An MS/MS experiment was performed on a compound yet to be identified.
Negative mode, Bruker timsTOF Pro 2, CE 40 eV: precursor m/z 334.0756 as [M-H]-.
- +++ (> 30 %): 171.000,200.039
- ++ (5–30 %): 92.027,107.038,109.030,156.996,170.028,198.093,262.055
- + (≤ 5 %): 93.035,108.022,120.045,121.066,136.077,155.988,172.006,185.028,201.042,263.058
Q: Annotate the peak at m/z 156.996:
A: C6H5O3S-
Q: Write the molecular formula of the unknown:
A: C16H17NO5S
Q: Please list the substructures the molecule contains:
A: carboxylic acid; sulfonamide; benzene ring
Q: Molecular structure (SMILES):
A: CCOc1cccc(S(=O)(=O)NCc2cccc(C(=O)O)c2)c1
